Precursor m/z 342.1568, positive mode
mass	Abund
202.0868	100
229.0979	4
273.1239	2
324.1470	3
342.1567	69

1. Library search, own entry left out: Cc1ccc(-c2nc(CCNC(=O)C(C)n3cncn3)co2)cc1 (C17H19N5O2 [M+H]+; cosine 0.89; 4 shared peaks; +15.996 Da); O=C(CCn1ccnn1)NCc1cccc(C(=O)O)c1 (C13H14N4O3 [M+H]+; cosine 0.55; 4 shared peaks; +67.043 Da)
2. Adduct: [M+H]+
3. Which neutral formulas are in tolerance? C17H19N5O3 (+2.2 ppm), C12H19F4N5O2 (+6.0 ppm), C22H19N3O (-9.6 ppm); 43 CHNOPSFCl formulas within 10 ppm
4. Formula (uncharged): C17H19N5O3
5. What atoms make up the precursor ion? C17H20N5O3+
6. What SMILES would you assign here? COc1ccc(-c2nc(CCNC(=O)C(C)n3cncn3)co2)cc1
7. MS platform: Bruker timsTOF Pro 2
8. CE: 20 eV
9. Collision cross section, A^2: 183.3
